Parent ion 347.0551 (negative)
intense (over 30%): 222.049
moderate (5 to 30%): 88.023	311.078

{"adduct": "[M+Cl]-", "candidate_formulas": "C13H14F2N4OS (+0.2 ppm), C15H12N4O4 (-0.5 ppm), C11H16F3N2O3P (+2.0 ppm), C14H16O8 (+3.8 ppm); 29 CHNOPSFCl formulas within 5 ppm", "formula": "C13H14F2N4OS", "precursor_ion": "C13H14ClF2N4OS-", "fragments": "311.078 C13H13F2N4OS-, 222.049 C10H6F2N3O-, 88.023 C3H6NS-", "rdbe": "8", "smiles": "CC(C(N)=S)C(O)(Cn1cncn1)c1cc(F)ccc1F", "instrument": "Orbitrap ID-X", "collision_energy": "15% (normalized)"}
